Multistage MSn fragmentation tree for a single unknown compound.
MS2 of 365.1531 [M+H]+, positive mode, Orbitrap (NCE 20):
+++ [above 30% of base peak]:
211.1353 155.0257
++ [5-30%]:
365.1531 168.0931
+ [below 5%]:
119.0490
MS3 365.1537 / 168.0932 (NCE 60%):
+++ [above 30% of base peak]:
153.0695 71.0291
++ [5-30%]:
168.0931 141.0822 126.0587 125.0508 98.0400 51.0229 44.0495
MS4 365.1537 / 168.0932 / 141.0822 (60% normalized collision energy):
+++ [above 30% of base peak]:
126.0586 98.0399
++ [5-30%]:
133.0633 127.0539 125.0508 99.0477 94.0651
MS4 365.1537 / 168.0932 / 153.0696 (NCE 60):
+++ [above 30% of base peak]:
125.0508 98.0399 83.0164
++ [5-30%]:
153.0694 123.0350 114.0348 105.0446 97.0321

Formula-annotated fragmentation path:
C18H23ClFN4O+, minus C10H12ClNO gives C8H11FN3+, minus CHN gives C7H10FN2+
C18H23ClFN4O+, minus C10H12ClNO gives C8H11FN3+, minus CH3 gives C7H8FN3+
FORMULA	C18H22ClFN4O
SMILES	CCc1ncnc(N2CCN(C(CO)c3ccc(Cl)cc3)CC2)c1F
